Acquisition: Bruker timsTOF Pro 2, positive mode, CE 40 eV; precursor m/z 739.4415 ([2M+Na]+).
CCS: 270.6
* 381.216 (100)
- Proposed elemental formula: C21H30N2O3
